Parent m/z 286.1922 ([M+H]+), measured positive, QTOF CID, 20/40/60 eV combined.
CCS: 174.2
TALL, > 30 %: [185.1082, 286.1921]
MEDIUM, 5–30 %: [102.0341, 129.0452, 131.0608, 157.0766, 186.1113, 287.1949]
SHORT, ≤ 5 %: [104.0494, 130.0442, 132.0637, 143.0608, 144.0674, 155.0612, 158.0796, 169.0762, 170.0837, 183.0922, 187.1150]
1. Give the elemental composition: C17H23N3O
2. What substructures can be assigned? tertiary amine; aniline nitrogen; nitrile; benzene ring; piperidine; morpholine
3. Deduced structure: CC1CN(C2CCN(c3ccc(C#N)cc3)CC2)CCO1
